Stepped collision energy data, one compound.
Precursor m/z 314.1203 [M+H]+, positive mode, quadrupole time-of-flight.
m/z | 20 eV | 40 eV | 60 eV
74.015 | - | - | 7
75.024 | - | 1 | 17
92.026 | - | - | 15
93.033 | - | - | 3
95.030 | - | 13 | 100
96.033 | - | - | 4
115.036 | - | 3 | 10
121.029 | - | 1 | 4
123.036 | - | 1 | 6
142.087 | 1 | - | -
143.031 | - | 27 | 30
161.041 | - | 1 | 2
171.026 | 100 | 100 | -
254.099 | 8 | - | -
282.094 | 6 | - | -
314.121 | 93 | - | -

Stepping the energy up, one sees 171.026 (C8H5F2O2+) lose its lead to 95.030 (C6H4F+).
formula: C15H17F2NO4
smiles: COC(=O)C1CCN(C(=O)c2cccc(OC(F)F)c2)CC1
